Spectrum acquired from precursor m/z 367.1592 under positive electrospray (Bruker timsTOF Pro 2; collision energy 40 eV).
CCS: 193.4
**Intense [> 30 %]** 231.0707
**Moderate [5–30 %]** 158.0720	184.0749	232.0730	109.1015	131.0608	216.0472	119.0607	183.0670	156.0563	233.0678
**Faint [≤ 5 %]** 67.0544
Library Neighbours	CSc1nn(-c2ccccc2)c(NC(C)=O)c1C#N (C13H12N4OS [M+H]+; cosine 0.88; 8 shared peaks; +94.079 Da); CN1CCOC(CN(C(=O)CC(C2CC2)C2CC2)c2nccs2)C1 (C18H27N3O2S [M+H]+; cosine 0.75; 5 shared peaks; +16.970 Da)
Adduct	[M+H]+
Neutral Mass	366.1514
Candidate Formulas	C20H22N4OS (+1.3 ppm), C10H23FN10S2 (-3.7 ppm), C17H28F2O2S2 (+5.6 ppm); 81 CHNOPSFCl formulas within 10 ppm
Formula	C20H22N4OS
Fragments	231.0707 C11H11N4S+; 183.0670 C10H7N4+; 109.1015 C8H13+
Rdbe	12
Smiles	CSc1nn(-c2ccccc2)c(NC(=O)CC2CC3CCC2C3)c1C#N
